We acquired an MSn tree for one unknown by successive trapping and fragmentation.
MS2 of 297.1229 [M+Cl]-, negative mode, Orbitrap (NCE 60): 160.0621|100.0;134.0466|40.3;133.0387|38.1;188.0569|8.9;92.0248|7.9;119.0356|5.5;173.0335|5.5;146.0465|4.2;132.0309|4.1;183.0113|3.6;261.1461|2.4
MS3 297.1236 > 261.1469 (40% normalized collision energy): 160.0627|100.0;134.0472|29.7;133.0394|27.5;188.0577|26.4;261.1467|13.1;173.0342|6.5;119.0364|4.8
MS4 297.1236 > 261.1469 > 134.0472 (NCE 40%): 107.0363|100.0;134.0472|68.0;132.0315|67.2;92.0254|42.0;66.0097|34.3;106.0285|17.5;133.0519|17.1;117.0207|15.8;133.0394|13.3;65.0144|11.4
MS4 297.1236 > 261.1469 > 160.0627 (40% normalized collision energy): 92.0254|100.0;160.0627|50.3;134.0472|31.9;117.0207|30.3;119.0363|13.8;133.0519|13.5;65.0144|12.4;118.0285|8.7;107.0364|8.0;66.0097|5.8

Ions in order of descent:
C12H18ClN6O- -(ClH)-> C12H17N6O- -(C7H13NO)-> C5H4N5-
C12H18ClN6O- -(ClH)-> C12H17N6O- -(C5H11NO)-> C7H6N5-
Formula	C12H18N6O
Smiles	CC(Nc1ncnc2nc[nH]c12)C(=O)NC(C)(C)C
